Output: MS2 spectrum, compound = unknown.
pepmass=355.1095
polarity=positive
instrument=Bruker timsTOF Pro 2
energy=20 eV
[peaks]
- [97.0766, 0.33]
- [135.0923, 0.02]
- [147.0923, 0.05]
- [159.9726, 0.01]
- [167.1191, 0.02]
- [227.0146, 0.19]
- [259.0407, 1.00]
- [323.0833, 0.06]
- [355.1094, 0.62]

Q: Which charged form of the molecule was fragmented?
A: [M+H]+
Q: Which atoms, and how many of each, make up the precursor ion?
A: C16H21Cl2N4O+
Q: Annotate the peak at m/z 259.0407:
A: C11H13Cl2N2O+
Q: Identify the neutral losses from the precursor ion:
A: CH4O (methanol) to 323.0833
Q: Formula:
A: C16H20Cl2N4O
Q: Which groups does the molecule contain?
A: methoxy; tertiary amine; pyridine; pyrrolidine; imidazole; aryl chloride
Q: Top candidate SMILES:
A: COC1CC(c2nc(C)c(C)[nH]2)N(Cc2ncc(Cl)cc2Cl)C1
